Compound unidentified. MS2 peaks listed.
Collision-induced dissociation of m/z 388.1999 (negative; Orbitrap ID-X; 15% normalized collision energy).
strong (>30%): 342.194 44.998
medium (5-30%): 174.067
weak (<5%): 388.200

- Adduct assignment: [M+HCOO]-
- Formula: C18H25N5O2
- In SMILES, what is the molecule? Cc1nc(-c2cccc(NC(=O)NCCC3CCN(C)CC3)c2)no1
